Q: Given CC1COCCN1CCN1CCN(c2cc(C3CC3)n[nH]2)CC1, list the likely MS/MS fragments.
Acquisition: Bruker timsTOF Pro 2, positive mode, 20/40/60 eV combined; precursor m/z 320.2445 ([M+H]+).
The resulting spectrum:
abundant (over 30%): 128.1074 190.1217 219.1610 320.2452
less abundant (5 to 30%): 70.0660 150.1028 162.1029 175.0981
low abundance (up to 5%): 80.0500 84.0815 124.0870 134.0714 148.0872 176.1187 189.1138
CCS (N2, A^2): 182.9
